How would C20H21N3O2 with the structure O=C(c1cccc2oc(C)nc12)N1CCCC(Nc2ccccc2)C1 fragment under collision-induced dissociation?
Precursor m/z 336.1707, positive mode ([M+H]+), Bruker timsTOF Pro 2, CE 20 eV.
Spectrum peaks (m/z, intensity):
#mz	I
84.0815	0.166
160.0398	0.605
178.0509	0.025
189.0670	0.096
243.1131	1.000
253.0978	0.085
318.1606	0.041
336.1707	0.603
